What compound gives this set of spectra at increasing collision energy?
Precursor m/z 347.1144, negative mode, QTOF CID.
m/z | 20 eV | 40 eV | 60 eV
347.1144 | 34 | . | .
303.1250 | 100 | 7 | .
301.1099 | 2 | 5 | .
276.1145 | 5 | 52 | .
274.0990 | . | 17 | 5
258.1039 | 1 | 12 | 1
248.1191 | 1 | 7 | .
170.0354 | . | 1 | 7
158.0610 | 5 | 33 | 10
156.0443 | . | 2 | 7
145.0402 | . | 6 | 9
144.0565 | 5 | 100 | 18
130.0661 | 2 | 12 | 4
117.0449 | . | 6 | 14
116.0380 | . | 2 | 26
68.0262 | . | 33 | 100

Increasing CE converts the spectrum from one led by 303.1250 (C18H15N4O-) to one led by 68.0262 (C2H2N3-).
adduct	[M-H]-
fragments	303.1250 C18H15N4O-; 276.1145 C17H14N3O-; 274.0990 C17H12N3O-; 158.0610 C10H8NO-; 144.0565 C8H6N3-; 130.0661 C9H8N-; 68.0262 C2H2N3-
formula	C19H16N4O3
smiles	O=C(O)C1Cc2ccccc2CN1C(=O)c1cccc(-n2cncn2)c1
